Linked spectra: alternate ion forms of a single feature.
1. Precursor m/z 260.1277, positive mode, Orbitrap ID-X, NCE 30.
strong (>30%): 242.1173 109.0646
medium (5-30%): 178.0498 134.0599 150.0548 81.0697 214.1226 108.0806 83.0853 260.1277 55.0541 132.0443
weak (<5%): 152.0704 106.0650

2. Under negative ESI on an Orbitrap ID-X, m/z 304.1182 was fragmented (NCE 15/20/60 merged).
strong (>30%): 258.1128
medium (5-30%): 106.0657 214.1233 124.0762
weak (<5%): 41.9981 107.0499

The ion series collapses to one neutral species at 259.1204 from 260.1277 as [M+H]+; 259.1200 from 304.1182 as [M+HCOO]-.
Deduce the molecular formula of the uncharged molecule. C15H17NO3
Major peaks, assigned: from the [M+HCOO]- precursor, 258.1128 C15H16NO3-, 214.1233 C14H16NO-, 124.0762 C7H10NO-, 106.0657 C7H8N-, 41.9981 CNO-
What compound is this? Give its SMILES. Cc1ccc(NC(=O)C2C3CCCC32)cc1C(=O)O
